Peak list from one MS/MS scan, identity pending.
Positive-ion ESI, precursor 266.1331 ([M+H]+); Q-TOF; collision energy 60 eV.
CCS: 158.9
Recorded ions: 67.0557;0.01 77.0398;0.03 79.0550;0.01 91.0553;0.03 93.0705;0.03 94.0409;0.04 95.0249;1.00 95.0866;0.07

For [M+H]+ the neutral molecule weighs 266.1331 - 1.0073 = 265.1258.
Accurate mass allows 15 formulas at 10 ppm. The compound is C13H19N3OS (+3.5 ppm, 6 rings plus double bonds).
MS2 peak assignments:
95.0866 C7H11+, loss of C6H9N3OS
95.0249 C4H3N2O+, loss of C9H17NS
94.0409 C4H4N3+, loss of C9H16OS
91.0553 C7H7+, loss of C6H13N3OS
Rough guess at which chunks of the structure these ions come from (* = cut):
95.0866 *CC1(*)CCCCC1
95.0249 *C(=O)c1cc[nH]n1
Final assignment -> 4-(1H-pyrazole-3-carbonyl)-1-thia-4-azaspiro[5.5]undecane, C13H19N3OS, C1CCC2(CC1)CN(C(=O)c1cc[nH]n1)CCS2
